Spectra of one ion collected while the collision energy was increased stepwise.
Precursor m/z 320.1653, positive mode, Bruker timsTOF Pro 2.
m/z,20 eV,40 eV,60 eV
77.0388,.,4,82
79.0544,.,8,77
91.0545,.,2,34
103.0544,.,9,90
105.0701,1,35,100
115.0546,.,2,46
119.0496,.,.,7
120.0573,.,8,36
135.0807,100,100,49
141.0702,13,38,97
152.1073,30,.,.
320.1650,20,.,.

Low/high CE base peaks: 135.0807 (C9H11O+) / 105.0701 (C8H9+).
1. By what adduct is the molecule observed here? [M+H]+
2. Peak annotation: 152.1073 C9H14NO+, 141.0702 C11H9+, 135.0807 C9H11O+, 120.0573 C8H8O+, 115.0546 C9H7+, 105.0701 C8H9+, 103.0544 C8H7+, 91.0545 C7H7+
3. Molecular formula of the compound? C21H21NO2
4. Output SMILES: COc1ccc(CCNC(=O)Cc2ccc3ccccc3c2)cc1
